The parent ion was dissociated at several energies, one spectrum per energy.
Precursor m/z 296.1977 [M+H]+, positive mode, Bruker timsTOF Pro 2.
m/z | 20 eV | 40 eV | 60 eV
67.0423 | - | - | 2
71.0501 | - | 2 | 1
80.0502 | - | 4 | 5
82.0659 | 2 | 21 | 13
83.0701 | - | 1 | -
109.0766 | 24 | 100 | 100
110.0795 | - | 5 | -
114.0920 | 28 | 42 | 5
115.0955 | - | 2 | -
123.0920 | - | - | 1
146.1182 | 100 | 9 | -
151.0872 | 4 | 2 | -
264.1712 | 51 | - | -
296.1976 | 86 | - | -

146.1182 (C7H16NO2+) rules the low-energy spectrum, and 109.0766 (C6H9N2+) rules the high-energy one.
Top-ranked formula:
C15H25N3O3
Q: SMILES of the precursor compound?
COCC1CC(OC)CN1C(=O)CCc1cnn(C)c1C
